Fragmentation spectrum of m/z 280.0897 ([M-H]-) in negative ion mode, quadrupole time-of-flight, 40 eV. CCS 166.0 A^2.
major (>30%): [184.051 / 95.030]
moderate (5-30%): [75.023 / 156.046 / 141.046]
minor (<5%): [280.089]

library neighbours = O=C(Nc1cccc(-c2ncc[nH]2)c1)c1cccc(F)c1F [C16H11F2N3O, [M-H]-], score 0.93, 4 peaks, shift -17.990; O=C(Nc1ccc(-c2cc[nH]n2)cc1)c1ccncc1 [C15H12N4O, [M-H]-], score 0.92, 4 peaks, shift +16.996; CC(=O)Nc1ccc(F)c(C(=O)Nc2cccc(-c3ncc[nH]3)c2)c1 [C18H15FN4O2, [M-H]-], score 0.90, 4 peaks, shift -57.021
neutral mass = 281.0964
formula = C16H12FN3O
precursor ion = C16H11FN3O-
groups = amide; benzene ring; pyrazole; aryl fluoride
smiles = O=C(Nc1ccc(-c2cc[nH]n2)cc1)c1cccc(F)c1
